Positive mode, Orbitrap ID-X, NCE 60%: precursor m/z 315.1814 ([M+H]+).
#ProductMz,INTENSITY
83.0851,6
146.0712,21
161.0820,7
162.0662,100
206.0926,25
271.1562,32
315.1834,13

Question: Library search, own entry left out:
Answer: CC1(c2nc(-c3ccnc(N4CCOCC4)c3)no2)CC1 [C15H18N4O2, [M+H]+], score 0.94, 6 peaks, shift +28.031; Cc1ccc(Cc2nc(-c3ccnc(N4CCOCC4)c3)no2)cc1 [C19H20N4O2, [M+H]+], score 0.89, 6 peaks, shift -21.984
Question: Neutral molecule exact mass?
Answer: 314.1743
Question: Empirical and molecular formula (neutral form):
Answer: C17H22N4O2
Question: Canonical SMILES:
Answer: c1cc(-c2noc(C3CCCCC3)n2)cc(N2CCOCC2)n1
Question: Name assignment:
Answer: 4-[4-(5-CYCLOHEXYL-1,2,4-OXADIAZOL-3-YL)PYRIDIN-2-YL]MORPHOLINE
